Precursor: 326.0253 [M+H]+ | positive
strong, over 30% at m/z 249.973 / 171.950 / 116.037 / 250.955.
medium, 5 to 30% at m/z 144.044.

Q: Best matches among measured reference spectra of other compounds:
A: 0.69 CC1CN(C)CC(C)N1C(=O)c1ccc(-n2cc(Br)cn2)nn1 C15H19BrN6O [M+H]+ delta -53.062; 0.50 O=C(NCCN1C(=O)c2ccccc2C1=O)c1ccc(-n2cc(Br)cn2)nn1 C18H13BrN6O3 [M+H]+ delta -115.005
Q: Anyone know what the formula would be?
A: C11H12BrN5O2
Q: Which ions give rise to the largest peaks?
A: 250.955 C8H4BrN4O+; 249.973 C8H5BrN5+
Q: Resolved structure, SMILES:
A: c1(-n2cc(Br)cn2)ccc(C(=O)NC(C)CO)nn1
Q: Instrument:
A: Bruker timsTOF Pro 2
Q: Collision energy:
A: 40 eV
Q: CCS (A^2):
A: 168.8
